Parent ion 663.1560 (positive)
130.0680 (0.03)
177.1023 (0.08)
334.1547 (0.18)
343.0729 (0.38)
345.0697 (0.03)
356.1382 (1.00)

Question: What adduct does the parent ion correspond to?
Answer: [2M+Na]+
Question: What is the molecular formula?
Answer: C15H16N2O4S
Question: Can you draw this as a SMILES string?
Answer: CCNS(=O)(=O)c1ccc2c(c1)N(C(=O)c1ccco1)CC2
Question: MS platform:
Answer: Bruker timsTOF Pro 2
Question: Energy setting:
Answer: 40 eV
Question: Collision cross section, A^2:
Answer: 242.2
